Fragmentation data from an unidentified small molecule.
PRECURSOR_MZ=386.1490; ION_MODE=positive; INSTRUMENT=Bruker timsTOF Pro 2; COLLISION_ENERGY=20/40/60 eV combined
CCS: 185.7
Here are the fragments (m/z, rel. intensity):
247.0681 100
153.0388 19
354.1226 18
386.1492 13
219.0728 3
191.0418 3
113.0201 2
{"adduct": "[M+H]+", "formula": "C18H19F4N3O2", "groups": "amide, methoxy, benzene ring, pyrazole, aryl fluoride", "smiles": "COCCN(CC(F)F)C(=O)c1nn(-c2ccc(F)c(F)c2)c2c1CCC2"}
